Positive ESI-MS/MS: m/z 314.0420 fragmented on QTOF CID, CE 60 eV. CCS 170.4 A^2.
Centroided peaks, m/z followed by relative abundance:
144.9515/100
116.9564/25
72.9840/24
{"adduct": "[M+H]+", "formula": "C14H13ClFNO2S", "smiles": "CC(COc1cccc(F)c1)NC(=O)c1ccc(Cl)s1", "name": "5-chloro-N-[1-(3-fluorophenoxy)propan-2-yl]thiophene-2-carboxamide"}
